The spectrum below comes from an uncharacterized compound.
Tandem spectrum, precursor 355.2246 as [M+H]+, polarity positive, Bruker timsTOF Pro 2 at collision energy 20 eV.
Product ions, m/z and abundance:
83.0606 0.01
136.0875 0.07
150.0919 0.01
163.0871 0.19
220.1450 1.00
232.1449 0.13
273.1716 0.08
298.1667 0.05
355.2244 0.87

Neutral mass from [M+H]+: 355.2246 - 1.0073 = 354.2173 Da.
Formula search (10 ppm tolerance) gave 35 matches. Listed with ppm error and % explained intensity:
C19H26N6O +1.5 ppm, 100%
C16H27FN6O2 -1.8 ppm, 92%
C17H31N4O2P -3.2 ppm, 95%
C18H30N2O5 +5.2 ppm, 100%
C16H30N6OS -8.1 ppm, 92%
Fragment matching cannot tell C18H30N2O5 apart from C19H26N6O; the correct formula is C19H26N6O (+1.5 ppm, RDBE 10).
Working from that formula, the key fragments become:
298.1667 C16H20N5O+, loss of C3H7N
273.1716 C15H21N4O+, loss of C4H6N2
232.1449 C13H18N3O+, loss of C6H9N3
220.1450 C12H18N3O+, loss of C7H9N3
163.0871 C9H11N2O+, loss of C10H16N4
136.0875 C7H10N3+, loss of C12H17N3O
It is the C19H26N6O compound drawn as Cc1cnc(NCC2CCC(=O)N(C3CC3)C2c2nccn2C)nc1C.
